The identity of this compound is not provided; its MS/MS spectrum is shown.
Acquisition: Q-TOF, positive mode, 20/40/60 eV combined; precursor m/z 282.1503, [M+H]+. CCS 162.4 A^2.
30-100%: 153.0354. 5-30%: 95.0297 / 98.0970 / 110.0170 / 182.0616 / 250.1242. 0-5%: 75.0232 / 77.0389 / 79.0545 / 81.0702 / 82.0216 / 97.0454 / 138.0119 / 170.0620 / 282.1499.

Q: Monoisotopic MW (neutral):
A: 281.1427
Q: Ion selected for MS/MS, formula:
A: C15H21FNO3+
Q: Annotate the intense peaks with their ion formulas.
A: 250.1242 C14H17FNO2+; 182.0616 C9H9FNO2+; 153.0354 C8H6FO2+; 138.0119 C7H3FO2+; 110.0170 C6H3FO+; 98.0970 C6H12N+; 97.0454 C6H6F+; 95.0297 C6H4F+
Q: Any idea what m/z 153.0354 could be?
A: C8H6FO2+
Q: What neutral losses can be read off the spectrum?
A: CH4O (methanol) to 250.1242
Q: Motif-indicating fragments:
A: 77.0389 = phenyl
Q: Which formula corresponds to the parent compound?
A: C15H20FNO3
Q: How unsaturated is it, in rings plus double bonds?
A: 6
Q: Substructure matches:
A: amide, methoxy, benzene ring, aryl fluoride
Q: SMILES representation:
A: COCC1(CCNC(=O)c2cc(F)ccc2OC)CC1
